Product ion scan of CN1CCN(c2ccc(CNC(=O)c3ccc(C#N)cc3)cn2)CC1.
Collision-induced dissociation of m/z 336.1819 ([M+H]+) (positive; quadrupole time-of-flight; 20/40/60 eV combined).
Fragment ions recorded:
strong (>30%): 279.124 336.182
medium (5-30%): 106.065 130.029 133.076 134.084 190.134 305.140
CCS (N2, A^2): 193.5
